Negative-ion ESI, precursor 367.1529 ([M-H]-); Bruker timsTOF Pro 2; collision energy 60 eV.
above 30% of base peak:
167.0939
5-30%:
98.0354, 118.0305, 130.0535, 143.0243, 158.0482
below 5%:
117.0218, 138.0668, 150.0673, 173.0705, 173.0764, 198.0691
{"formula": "C18H20N6O3", "smiles": "COc1cccc(-c2cc(C(=O)N3CCCC(c4nc(=O)[nH][nH]4)C3)[nH]n2)c1", "name": "5-{1-[3-(3-methoxyphenyl)-1H-pyrazole-5-carbonyl]piperidin-3-yl}-2,3-dihydro-1H-1,2,4-triazol-3-one"}
